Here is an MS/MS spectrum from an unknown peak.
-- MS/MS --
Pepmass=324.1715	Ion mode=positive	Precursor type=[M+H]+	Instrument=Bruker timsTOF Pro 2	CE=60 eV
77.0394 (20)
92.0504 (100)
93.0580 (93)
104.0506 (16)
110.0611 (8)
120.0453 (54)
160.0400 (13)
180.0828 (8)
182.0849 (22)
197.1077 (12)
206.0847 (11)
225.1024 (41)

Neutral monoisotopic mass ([M+H]+): 324.1715 - 1.0073 = 323.1642 Da
Only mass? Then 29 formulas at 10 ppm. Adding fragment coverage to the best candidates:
C16H22FN3O3 -0.9 ppm, 78%
C17H26NO3P -2.5 ppm, 98%
C19H21N3O2 +2.6 ppm, 100%
C18H26ClNO2 -3.0 ppm, 81%
C12H18FN9O +7.4 ppm, 100%
Parsimony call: C19H21N3O2 (+2.6 ppm, RDBE 11) beats C12H18FN9O, which covers the fragments equally but needs more heteroatom kinds.
Fragments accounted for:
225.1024 C14H13N2O+, loss of C5H9NO
182.0849 C12H10N2+, loss of C7H12NO2
120.0453 C7H6NO+, loss of C12H16N2O
104.0506 C7H6N+, loss of C12H16N2O2
93.0580 C6H7N+, loss of C13H15N2O2
92.0504 C6H6N+, loss of C13H16N2O2
77.0394 C6H5+, loss of C13H17N3O2; phenyl
Q: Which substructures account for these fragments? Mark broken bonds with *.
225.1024 *c1cccc(NC(=O)c2ccnc(C)c2)c1C
120.0453 *C(=O)c1ccnc(C)c1
104.0506 *Nc1cccc(*)c1C
93.0580 *c1ccnc(C)c1
This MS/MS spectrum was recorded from N(C(=O)c1ccnc(C)c1)c1cccc(C(=O)N2CCCC2)c1C, which has the formula C19H21N3O2.
